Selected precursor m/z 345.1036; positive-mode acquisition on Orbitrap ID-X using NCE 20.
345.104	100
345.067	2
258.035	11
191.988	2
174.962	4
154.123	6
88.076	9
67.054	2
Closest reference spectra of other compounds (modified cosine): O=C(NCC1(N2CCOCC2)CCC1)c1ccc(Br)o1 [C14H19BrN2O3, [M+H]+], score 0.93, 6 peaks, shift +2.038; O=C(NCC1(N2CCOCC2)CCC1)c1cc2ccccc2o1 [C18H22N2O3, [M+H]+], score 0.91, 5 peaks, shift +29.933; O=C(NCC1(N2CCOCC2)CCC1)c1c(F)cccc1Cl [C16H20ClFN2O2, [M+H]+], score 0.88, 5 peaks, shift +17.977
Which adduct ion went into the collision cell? [M+H]+
Based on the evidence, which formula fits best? C15H21ClN2O3S
PRECURSOR_FORMULA: C15H22ClN2O3S+
Proposed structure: O=S(=O)(NCC1(N2CCOCC2)CCC1)c1ccccc1Cl
